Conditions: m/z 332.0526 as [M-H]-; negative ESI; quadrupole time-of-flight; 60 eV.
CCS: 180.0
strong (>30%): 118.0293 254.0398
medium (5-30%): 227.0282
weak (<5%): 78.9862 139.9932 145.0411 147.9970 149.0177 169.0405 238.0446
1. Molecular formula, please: C15H15N3O2S2
2. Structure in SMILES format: CC(Nc1ncnc2ccsc12)c1ccc(S(C)(=O)=O)cc1
